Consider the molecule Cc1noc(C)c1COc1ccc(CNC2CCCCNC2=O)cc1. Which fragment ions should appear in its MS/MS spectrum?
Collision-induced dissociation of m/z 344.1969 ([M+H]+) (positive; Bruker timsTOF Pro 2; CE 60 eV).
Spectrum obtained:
- TALL, 30-100%: 68.0496 [C4H6N+], 107.0497 [C7H7O+]
- MEDIUM, 5-30%: 77.0384 [C6H5+], 84.0808 [C5H10N+], 110.0603 [C6H8NO+]
- SHORT, 0-5%: 79.0541 [C6H7+], 105.0699 [C8H9+]
